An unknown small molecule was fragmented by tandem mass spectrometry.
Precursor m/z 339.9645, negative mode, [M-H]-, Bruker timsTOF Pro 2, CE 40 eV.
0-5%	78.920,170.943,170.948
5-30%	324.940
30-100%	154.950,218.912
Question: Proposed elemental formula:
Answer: C13H12BrNO3S
Question: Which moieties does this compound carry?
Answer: methoxy, aniline nitrogen, sulfonamide, benzene ring, aryl bromide
Question: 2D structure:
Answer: COc1ccc(NS(=O)(=O)c2ccc(Br)cc2)cc1
